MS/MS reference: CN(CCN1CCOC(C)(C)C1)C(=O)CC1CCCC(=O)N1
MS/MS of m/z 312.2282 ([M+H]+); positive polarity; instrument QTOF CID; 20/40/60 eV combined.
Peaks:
[98.0602, 0.07] C5H8NO+; [100.0759, 1.00] C5H10NO+; [197.1292, 0.22] C10H17N2O2+
[312.2289, 0.61] C16H30N3O3+
